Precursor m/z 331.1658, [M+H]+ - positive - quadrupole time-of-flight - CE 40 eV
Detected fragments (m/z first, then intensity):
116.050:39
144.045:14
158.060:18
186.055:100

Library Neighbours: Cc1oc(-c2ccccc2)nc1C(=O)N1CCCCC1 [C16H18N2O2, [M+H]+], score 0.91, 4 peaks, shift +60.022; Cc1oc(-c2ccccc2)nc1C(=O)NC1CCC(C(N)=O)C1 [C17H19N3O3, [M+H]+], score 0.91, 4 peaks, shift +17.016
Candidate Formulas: C18H22N2O4 (+1.7 ppm), C21H21F3 (-3.1 ppm), C14H28ClFO5 (-7.3 ppm); 48 CHNOPSFCl formulas within 10 ppm
Formula: C18H22N2O4
Precursor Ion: C18H23N2O4+
Fragments: 186.055 C11H8NO2+, 158.060 C10H8NO+, 144.045 C9H6NO+, 116.050 C8H6N+
Smiles: c1ccccc1-c1nc(C(=O)N(C)C(C)(C)C(=O)OCC)c(C)o1
